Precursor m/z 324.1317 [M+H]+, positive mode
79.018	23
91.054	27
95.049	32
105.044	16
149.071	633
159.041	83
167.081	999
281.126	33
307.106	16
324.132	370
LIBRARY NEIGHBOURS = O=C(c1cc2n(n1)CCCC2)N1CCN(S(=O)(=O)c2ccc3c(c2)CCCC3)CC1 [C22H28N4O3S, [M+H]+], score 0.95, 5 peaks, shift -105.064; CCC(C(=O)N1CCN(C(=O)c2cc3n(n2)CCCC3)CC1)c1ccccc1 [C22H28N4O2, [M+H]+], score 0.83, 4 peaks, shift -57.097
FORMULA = C16H16F3N3O
FRAGMENTS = 159.041 C8H6F3+, 149.071 C8H9N2O+
SMILES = O=C(NCc1cccc(C(F)(F)F)c1)c1cc2n(n1)CCCC2
NAME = N-{[3-(TRIFLUOROMETHYL)PHENYL]METHYL}-4H,5H,6H,7H-PYRAZOLO[1,5-A]PYRIDINE-2-CARBOXAMIDE
INSTRUMENT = Orbitrap ID-X
COLLISION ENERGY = stepped or merged NCE 20/30/60
